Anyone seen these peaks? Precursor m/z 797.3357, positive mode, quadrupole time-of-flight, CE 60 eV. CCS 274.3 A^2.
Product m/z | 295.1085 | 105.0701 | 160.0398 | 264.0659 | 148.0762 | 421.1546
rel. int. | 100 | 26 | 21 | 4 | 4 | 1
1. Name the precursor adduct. [2M+H]+
2. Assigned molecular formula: C25H22N2O3
3. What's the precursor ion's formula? C50H45N4O6+
4. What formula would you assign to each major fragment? 295.1085 C17H15N2O3+; 160.0398 C9H6NO2+; 105.0701 C8H9+
5. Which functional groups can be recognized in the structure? amide, imide, benzene ring
6. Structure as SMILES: CC(c1ccccc1)N(C)C(=O)c1ccc(CN2C(=O)c3ccccc3C2=O)cc1
